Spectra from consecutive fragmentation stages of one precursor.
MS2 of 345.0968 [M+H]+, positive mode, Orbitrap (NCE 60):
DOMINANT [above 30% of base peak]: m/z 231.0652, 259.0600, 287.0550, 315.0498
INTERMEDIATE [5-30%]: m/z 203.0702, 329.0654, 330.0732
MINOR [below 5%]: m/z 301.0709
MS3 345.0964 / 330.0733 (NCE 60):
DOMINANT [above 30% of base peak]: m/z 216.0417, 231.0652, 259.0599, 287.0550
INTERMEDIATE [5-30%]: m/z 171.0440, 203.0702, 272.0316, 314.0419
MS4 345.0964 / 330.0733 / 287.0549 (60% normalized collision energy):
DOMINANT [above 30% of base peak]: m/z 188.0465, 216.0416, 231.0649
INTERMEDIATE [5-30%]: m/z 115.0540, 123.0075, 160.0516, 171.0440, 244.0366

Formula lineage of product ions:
C18H17O7+, minus CH3 gives C17H14O7+, minus C2H3O gives C15H11O6+
FORMULA	C18H16O7
NP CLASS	Shikimates and Phenylpropanoids > Flavonoids > Flavonols
NAME	Ayanin
SMILES	COc1cc(O)c2c(=O)c(OC)c(-c3ccc(OC)c(O)c3)oc2c1
REPORTED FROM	Melicope semecarpifolia, Kaempferia parviflora, among others
